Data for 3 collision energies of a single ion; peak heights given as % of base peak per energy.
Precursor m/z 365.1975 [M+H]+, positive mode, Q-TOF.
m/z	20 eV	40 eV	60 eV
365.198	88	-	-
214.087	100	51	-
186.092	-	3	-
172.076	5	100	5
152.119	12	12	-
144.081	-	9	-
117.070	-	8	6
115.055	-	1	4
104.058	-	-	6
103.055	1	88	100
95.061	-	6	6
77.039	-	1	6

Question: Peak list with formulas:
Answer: 214.087 C13H12NO2+; 172.076 C11H10NO+; 152.119 C8H14N3+
Question: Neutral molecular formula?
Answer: C21H24N4O2
Question: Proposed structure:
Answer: Cc1nc(CCC(=O)Nc2cc(CN(C)C)ccn2)oc1-c1ccccc1
